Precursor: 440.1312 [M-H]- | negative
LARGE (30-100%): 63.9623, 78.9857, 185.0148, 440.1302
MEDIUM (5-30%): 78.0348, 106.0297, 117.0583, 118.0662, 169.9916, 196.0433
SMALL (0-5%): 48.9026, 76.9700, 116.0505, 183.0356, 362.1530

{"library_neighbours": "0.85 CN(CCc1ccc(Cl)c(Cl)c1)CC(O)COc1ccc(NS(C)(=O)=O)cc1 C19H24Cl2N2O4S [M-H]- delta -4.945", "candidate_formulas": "C12H30ClFN5O5PS (+1.6 ppm), C19H27N3O5S2 (-1.7 ppm), C15H24FN3O11 (-2.3 ppm); 113 CHNOPSFCl formulas within 5 ppm", "formula": "C19H27N3O5S2", "fragments": "196.0433 C9H10NO2S-; 185.0148 C7H7NO3S-; 117.0583 C8H7N-; 78.9857 CH3O2S-; 63.9623 O2S-", "rdbe": "8", "class": "Sulfanilides", "smiles": "CN(CCOc1ccc(NS(C)(=O)=O)cc1)CCc1ccc(NS(C)(=O)=O)cc1", "name": "Dofetilide", "instrument": "Orbitrap ID-X, MSn scans merged into one pseudo-MS2", "collision_energy": "NCE 20/40/45/60 merged"}
